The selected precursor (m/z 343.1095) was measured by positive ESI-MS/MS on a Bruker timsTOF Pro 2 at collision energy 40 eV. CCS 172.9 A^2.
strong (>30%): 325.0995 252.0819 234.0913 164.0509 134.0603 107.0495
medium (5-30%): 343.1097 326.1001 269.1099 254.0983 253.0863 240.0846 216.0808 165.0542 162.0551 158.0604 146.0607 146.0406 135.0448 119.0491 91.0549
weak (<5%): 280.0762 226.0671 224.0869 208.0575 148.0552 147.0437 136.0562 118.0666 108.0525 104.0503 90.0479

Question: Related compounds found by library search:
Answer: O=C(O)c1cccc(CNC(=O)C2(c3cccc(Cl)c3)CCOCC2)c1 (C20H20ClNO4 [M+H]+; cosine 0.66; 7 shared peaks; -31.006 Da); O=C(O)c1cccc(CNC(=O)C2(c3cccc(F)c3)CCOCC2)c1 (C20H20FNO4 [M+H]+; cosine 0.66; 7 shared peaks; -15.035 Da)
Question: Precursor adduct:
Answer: [M+H]+
Question: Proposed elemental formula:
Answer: C18H15FN2O4
Question: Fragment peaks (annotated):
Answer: 325.0995 C18H14FN2O3+, 252.0819 C16H11FNO+, 234.0913 C16H12NO+, 164.0509 C9H7FNO+, 107.0495 C7H7O+
Question: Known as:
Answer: 3-{[(7-fluoro-2-oxo-1,2,3,4-tetrahydroquinolin-4-yl)formamido]methyl}benzoic acid
Question: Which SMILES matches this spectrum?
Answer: O=C1CC(C(=O)NCc2cccc(C(=O)O)c2)c2ccc(F)cc2N1
